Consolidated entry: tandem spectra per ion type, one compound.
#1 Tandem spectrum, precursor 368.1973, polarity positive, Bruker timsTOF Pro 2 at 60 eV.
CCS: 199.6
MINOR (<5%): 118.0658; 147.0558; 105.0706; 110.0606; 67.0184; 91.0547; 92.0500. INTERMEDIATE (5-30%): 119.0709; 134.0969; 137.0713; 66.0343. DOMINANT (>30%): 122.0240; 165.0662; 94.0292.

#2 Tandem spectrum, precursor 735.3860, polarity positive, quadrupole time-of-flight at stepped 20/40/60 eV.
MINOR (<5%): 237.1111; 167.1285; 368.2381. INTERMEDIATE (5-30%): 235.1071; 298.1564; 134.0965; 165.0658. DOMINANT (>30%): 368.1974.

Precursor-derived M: 367.1900 from 368.1973 as [M+H]+; 367.1894 from 735.3860 as [2M+H]+.
From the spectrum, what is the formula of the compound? C21H25N3O3
Exercise: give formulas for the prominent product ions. from the [2M+H]+ precursor, 368.1974 C21H26N3O3+, 298.1564 C17H20N3O2+, 235.1071 C12H15N2O3+, 165.0658 C8H9N2O2+, 134.0965 C9H12N+
Translate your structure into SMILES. c1cnc(OC2CCOC2)cc1C(=O)N1CCN(C)CC1c1ccccc1
